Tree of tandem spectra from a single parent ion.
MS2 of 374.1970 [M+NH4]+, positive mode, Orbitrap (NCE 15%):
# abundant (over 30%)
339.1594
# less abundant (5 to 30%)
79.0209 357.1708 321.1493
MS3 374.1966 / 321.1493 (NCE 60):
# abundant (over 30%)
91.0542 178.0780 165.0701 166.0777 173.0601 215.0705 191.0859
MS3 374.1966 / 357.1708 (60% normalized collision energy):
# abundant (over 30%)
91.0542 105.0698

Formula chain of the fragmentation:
C21H28NO5+, minus H7NO2 gives C21H21O3+
C21H28NO5+, minus H3N gives C21H25O5+
Determine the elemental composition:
C21H24O5
Candidate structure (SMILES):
COc1cc(CCc2ccccc2)c(C(=O)O)c2c1CC(C(C)(C)O)O2
